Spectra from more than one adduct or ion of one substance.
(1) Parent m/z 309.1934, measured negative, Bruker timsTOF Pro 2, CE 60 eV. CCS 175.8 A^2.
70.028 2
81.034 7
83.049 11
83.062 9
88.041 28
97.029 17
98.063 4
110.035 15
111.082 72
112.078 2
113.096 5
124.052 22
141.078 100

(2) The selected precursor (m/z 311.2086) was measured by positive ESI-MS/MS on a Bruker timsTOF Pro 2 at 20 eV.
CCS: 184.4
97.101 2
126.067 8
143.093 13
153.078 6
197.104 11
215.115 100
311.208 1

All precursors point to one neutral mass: 310.2007 from 309.1934 as [M-H]-, 310.2013 from 311.2086 as [M+H]+.
- Predicted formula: C15H26N4O3
- Give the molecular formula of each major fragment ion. from the [M-H]- precursor, 141.078 C5H9N4O-, 124.052 C5H6N3O-, 111.082 C7H11O-, 97.029 C5H5O2-, 88.041 C3H6NO2-
- Deduced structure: CC(OC1CCCCCC1)C(=O)NCCCc1nc(=O)[nH][nH]1
- Annotated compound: 2-(cycloheptyloxy)-N-[3-(5-oxo-2,5-dihydro-1H-1,2,4-triazol-3-yl)propyl]propanamide
